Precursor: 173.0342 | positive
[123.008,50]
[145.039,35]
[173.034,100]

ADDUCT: [M+H-H2O]+
CANDIDATE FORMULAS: C7H8F2N2S (-0.7 ppm), C6H10ClF3O (+1.4 ppm), C9H6N2O3 (-1.9 ppm), C5H10F3O2P (+2.3 ppm)
FORMULA: C9H6N2O3
FRAGMENTS: 145.039 C8H5N2O+
CLASS: Diazanaphthalenes
SMILES: O=C(O)c1c[nH]c2ccncc2c1=O
NAME: 4-HYDROXY-1,6-NAPHTHYRIDINE-3-CARBOXYLIC ACID
INSTRUMENT: Orbitrap ID-X
COLLISION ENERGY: 20% (normalized)
